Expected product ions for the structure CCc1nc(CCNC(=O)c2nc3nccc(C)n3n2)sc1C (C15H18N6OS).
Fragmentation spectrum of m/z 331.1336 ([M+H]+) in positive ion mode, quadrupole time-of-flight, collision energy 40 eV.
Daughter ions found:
139.046 54, 154.069 999, 161.047 53, 197.076 46.
Collision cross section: 180.1
